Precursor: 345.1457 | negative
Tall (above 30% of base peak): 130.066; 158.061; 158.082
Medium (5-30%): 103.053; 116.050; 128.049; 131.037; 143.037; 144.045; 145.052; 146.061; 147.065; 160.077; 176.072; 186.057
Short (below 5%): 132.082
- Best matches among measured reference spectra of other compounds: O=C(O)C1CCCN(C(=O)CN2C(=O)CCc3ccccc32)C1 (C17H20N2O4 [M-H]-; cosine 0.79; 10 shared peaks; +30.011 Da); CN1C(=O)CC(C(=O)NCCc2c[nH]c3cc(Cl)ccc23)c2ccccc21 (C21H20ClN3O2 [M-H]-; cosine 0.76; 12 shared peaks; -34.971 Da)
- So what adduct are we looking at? [M-H]-
- Possible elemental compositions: C18H22N2O5 (+0.3 ppm), C24H20F2 (-1.0 ppm), C18H28ClFOS (-1.1 ppm), C8H21ClF2N10O (-7.7 ppm); 68 CHNOPSFCl formulas within 10 ppm
- Give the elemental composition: C18H22N2O5
- Write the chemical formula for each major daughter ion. 186.057 C11H8NO2-, 160.077 C10H10NO-, 158.082 C7H12NO3-, 158.061 C10H8NO-, 146.061 C9H8NO-, 144.045 C9H6NO-, 130.066 C9H8N-, 116.050 C8H6N-
- Assigned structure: CN1C(=O)CC(C(=O)N(CC(=O)O)C2CCOCC2)c2ccccc21
- Instrument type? Bruker timsTOF Pro 2
- CE: 60 eV
- CCS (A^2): 264.6
